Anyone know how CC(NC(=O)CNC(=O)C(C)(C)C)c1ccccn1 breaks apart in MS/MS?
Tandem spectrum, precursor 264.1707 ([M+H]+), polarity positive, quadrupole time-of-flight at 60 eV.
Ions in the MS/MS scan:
peak_mz, RelativeIntensity
77.039, 5
78.034, 44
79.055, 3
80.050, 3
106.065, 100
119.061, 7
148.064, 3
